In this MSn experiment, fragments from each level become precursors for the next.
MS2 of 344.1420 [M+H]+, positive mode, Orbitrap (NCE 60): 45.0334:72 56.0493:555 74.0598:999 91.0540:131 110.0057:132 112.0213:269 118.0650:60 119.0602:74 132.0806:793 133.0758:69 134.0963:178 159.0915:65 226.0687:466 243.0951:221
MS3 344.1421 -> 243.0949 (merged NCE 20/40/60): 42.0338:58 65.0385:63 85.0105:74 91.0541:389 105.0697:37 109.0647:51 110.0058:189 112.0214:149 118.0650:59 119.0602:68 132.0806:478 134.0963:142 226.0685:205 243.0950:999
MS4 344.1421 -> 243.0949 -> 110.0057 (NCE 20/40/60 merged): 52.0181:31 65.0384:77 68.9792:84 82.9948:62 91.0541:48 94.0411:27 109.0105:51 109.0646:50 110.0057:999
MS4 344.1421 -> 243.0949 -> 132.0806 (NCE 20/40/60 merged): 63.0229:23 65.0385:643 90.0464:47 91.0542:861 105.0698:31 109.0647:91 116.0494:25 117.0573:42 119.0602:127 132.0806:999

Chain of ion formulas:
C18H22N3O2S+ -(C4H7NO2)-> C14H15N2S+ -(C9H11N)-> C5H4NS+
C18H22N3O2S+ -(C4H7NO2)-> C14H15N2S+ -(C5H5NS)-> C9H10N+
{"formula": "C18H21N3O2S", "smiles": "Cc1ccc(C2=NN(C(=O)CNCCO)C(c3cccs3)C2)cc1"}
